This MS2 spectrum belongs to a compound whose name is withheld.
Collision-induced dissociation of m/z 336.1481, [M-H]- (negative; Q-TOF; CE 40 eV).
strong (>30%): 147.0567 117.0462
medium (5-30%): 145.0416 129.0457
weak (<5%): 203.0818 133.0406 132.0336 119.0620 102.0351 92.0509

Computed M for [M-H]-: 336.1481 + 1.0073 = 337.1554
We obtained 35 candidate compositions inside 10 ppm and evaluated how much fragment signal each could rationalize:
C18H19N5O2 +4.5 ppm, 100%
C13H17F2N9 -6.3 ppm, 100%
C13H20ClN9 +7.0 ppm, 100%
NOTE: C18H19N5O2 and C13H17F2N9 tie on coverage -> reporting C18H19N5O2 (+4.5 ppm, RDBE 12)
Top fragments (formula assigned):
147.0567 C8H7N2O-, loss of C10H11N3O
145.0416 C8H5N2O-, loss of C10H13N3O
129.0457 C8H5N2-, loss of C10H13N3O2
119.0620 C7H7N2-, loss of C11H11N3O2
117.0462 C7H5N2-, loss of C11H13N3O2
Output: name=4-(2-{5H,6H,7H,8H-pyrido[3,4-d]pyrimidin-7-yl}propanoyl)-1,2,3,4-tetrahydroquinoxalin-2-one; formula=C18H19N5O2; smiles=CC(C(=O)N1CC(=O)Nc2ccccc21)N1CCc2cncnc2C1
